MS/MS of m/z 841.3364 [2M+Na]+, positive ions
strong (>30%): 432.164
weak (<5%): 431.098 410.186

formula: C19H22F3N5O2
instrument: Bruker timsTOF Pro 2
collision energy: 60 eV
ccs: 264.1
